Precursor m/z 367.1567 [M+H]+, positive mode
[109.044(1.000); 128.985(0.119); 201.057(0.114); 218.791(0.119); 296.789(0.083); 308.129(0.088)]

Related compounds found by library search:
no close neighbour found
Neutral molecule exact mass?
366.1492
Elemental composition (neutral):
C20H19FN4O2
Which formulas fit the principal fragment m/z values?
109.044 C7H6F+
Functional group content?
carboxylic acid; tertiary amine; benzene ring; aryl fluoride
Structure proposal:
Cc1c(C(=O)O)nnn1-c1cccc2c1CCN(Cc1ccccc1F)C2
Which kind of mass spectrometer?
Bruker timsTOF Pro 2
CE:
60 eV
CCS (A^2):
205.8
